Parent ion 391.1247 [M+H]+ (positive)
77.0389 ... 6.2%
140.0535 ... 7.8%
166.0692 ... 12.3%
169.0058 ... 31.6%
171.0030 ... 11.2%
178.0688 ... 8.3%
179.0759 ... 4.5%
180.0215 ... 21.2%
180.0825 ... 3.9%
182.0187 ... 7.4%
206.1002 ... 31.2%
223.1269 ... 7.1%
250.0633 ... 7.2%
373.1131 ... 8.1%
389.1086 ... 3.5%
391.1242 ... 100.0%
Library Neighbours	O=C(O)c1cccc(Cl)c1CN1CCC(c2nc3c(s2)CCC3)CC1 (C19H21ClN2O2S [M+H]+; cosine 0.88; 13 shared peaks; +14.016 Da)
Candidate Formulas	C20H23ClN2O2S (+1.4 ppm), C13H25F2N2O5PS (-4.0 ppm), C29H14N2 (+4.4 ppm), C17H27ClN2O2S2 (-7.2 ppm), C12H24ClFN4O5S (+8.8 ppm); 153 CHNOPSFCl formulas within 10 ppm
Formula	C20H23ClN2O2S
Fragments	206.1002 C12H16NS+, 180.0215 C9H7ClNO+, 169.0058 C8H6ClO2+
Smiles	C1CCc2nc(C3CCN(Cc4c(Cl)cccc4C(=O)O)CC3)sc2C1
Instrument	Bruker timsTOF Pro 2
Collision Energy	20/40/60 eV combined
Ccs	186.1
